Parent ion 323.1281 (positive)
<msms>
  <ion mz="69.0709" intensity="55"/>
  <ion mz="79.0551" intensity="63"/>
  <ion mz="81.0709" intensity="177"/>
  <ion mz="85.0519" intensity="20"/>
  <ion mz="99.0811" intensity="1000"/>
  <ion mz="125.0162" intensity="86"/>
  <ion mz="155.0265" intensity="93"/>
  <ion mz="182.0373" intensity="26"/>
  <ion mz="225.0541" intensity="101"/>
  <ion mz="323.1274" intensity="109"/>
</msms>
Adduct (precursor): [M+H]+. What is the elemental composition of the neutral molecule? C15H19ClN4O2. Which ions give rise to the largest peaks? 225.0541 C9H10ClN4O+; 155.0265 C8H8ClO+; 125.0162 C7H6Cl+; 99.0811 C6H11O+; 81.0709 C6H9+. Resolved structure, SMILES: Cc1ccc(Cl)cc1OCc1nnnn1CC1CCOCC1. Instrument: Bruker timsTOF Pro 2. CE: 20/40/60 eV combined. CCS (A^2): 179.1.
